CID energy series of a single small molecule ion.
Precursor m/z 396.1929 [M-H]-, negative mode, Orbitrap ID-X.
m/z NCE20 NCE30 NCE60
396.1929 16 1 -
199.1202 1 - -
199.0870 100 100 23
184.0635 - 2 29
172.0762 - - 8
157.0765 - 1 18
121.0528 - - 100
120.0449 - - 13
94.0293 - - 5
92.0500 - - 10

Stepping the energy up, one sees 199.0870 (C12H11N2O-) lose its lead to 121.0528 (C7H7NO-).
- Formula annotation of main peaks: 199.0870 C12H11N2O-; 184.0635 C11H8N2O-; 157.0765 C10H9N2-; 121.0528 C7H7NO-; 120.0449 C7H6NO-
- Elemental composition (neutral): C22H27N3O4
- Compound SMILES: C1OC2(CO)CCC1(CNC(=O)Nc1ccc(Oc3ccncc3)cc1C)CC2
